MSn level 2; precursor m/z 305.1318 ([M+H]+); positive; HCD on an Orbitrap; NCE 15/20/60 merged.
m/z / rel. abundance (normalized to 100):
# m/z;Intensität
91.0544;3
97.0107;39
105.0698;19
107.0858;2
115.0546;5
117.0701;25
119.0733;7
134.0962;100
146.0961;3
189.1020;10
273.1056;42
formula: C16H20N2O2S
smiles: COC(CNC(=O)NCc1cccs1)c1ccccc1C
